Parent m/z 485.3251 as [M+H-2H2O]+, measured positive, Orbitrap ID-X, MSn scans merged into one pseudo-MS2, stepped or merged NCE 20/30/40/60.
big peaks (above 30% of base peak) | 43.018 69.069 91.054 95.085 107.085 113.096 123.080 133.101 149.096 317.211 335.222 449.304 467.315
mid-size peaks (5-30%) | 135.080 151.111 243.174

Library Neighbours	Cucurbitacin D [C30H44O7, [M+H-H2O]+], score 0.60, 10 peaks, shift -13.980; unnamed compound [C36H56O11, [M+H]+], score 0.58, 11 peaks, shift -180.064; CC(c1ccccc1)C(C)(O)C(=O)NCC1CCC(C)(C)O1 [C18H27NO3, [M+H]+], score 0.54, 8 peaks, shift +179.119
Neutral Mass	520.3400
Formula	C30H48O7
Fragments	335.222 C20H31O4+, 113.096 C7H13O+, 43.018 C2H3O+
Class	Steroids and steroid derivatives
Np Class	Terpenoids; Triterpenoids; Cucurbitane triterpenoids
Name	Cucurbitacin IIb
Smiles	CC(C)(O)CCC(=O)C(C)(O)C1C(O)CC2(C)C3CC=C4C(CC(O)C(O)C4(C)C)C3(C)C(=O)CC12C
Reported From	Hemsleya pengxianensis, Hemsleya macrosperma, Hemsleya graciliflora, among others
